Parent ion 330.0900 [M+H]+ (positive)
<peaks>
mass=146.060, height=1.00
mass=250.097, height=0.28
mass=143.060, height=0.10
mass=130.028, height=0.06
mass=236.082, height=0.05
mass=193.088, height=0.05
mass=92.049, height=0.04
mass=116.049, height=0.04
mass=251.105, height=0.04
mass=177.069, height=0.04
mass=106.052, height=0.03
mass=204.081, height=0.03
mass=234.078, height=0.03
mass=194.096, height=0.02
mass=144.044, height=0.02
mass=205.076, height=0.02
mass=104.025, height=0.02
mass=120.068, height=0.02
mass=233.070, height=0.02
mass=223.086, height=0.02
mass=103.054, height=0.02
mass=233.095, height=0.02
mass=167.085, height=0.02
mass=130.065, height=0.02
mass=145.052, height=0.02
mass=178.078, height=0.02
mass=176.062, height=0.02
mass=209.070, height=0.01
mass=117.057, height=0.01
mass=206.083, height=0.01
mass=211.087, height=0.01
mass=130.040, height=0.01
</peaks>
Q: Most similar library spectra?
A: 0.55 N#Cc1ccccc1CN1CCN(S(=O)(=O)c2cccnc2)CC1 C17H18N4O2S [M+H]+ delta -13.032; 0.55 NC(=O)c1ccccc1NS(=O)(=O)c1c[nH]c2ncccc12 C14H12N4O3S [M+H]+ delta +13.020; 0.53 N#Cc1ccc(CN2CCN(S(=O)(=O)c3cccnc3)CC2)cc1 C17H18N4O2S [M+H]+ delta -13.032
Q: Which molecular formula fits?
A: C16H15N3O3S
Q: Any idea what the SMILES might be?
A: Cc1nn(-c2ccc(NS(C)(=O)=O)cc2)c(=O)c2ccccc12
Q: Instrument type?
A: Orbitrap ID-X
Q: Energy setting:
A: 60% (normalized)
